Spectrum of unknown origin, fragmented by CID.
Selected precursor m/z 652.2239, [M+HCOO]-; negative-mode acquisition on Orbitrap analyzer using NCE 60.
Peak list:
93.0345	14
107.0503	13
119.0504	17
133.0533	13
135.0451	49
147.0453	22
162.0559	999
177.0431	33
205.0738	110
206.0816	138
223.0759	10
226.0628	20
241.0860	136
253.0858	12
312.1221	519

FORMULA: C29H37NO13
SMILES: OC1C(COC2OCC(O)(CO)C2O)OC(Oc2c(O)ccc3c2C(Cc2ccc(O)cc2)N(C(C)=O)CC3)C(O)C1O
